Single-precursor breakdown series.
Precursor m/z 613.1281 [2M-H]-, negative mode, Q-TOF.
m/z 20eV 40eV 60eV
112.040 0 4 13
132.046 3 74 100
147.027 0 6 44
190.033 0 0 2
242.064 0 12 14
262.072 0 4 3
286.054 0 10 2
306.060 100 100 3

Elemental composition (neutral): C15H14FNO3S. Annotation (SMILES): O=C(Cc1csc2ccccc12)N1CCC(F)(C(=O)O)C1.
